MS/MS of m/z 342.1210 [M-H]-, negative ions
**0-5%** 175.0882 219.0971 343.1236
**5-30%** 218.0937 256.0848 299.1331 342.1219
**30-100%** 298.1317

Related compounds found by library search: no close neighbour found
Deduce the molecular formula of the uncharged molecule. C16H17N5O4
Major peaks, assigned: 298.1317 C15H16N5O2-; 256.0848 C12H10N5O2-; 218.0937 C11H12N3O2-
Write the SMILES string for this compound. CC(C)n1c(=O)[nH]c2ccc(C(=O)Nc3ccn(CC(=O)O)n3)cc21
Instrument: Bruker timsTOF Pro 2
Energy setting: 20 eV
CCS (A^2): 178.5
